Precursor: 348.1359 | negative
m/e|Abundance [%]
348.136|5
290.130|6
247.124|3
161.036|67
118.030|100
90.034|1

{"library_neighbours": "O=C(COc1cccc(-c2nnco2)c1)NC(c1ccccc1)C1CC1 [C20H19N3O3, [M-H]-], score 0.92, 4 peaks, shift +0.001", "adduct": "[M-H]-", "formula": "C20H19N3O3", "precursor_ion": "C20H18N3O3-", "fragments": "290.130 C18H16N3O-; 161.036 C8H5N2O2-; 118.030 C7H4NO-", "smiles": "c1ccccc1C(NC(=O)COc1ccc(-c2nnco2)cc1)C1CC1", "instrument": "Bruker timsTOF Pro 2", "collision_energy": "stepped 20/40/60 eV", "ccs": "186.3"}
